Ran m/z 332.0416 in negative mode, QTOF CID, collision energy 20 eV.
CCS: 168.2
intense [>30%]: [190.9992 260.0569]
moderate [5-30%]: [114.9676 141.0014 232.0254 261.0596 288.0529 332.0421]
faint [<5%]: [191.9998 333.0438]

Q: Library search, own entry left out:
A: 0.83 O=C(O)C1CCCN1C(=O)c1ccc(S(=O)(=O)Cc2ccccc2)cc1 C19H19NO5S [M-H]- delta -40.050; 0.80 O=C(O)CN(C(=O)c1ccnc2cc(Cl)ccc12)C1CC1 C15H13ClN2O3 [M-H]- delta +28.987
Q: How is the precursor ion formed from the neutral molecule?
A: [M-H]-
Q: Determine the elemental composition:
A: C13H13F2NO5S
Q: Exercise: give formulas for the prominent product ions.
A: 288.0529 C12H12F2NO3S-; 141.0014 C6H5O2S-; 114.9676 CHF2O2S-
Q: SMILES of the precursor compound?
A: O=C(O)C1CCCN1C(=O)c1ccc(S(=O)(=O)C(F)F)cc1
